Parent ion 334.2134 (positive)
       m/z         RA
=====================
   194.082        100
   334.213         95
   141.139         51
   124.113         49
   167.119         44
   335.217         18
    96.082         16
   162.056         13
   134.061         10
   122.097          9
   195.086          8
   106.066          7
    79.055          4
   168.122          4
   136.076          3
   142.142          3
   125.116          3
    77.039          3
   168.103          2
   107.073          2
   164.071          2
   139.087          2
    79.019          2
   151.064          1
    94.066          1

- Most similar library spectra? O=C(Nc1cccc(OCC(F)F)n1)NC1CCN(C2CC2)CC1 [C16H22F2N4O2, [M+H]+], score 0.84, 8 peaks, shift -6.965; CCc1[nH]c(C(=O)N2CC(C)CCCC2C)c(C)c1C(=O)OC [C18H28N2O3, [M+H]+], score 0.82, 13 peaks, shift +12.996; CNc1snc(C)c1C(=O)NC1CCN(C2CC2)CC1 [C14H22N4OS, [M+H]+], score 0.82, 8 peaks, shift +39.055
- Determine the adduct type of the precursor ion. [M+H]+
- Determine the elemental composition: C18H27N3O3
- What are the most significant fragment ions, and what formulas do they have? 194.082 C10H12NO3+, 141.139 C8H17N2+, 124.113 C8H14N+
- Going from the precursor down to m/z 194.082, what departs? C8H16N2
- Please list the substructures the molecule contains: ester, amide, methoxy, tertiary amine, piperidine, pyrrolidine
- Connectivity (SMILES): CCc1[nH]c(C(=O)NC2CCN3CCCCC23)c(C)c1C(=O)OC
- Which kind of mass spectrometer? Bruker timsTOF Pro 2
- CE: stepped 20/40/60 eV
- Collision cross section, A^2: 189.4
